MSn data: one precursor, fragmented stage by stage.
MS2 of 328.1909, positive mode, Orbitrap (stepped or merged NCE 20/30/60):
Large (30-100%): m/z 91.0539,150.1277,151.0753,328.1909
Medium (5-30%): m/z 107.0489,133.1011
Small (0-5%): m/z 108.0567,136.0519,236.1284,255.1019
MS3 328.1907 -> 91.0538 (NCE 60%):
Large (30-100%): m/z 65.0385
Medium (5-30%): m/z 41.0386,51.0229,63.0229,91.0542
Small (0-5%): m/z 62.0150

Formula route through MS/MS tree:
C20H26NO3+ -(C13H19NO3)-> C7H7+
Q: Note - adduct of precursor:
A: [M+H]+
Q: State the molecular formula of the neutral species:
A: C20H25NO3
Q: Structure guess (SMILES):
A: COc1ccc(CC(=O)NCCCCc2ccccc2)cc1OC
